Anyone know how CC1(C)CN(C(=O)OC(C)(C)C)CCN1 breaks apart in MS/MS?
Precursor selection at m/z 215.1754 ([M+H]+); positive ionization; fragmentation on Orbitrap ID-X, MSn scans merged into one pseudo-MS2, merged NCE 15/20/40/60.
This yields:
m/z 215.175 3%, 172.076 8%, 159.112 100%, 154.065 3%, 142.086 23%, 115.123 58%, 98.096 30%, 88.039 3%, 81.070 6%, 72.081 21%, 70.065 5%, 57.070 19%, 56.049 2%, 55.054 33%, 44.049 20%, 42.034 4%, 41.038 2%.
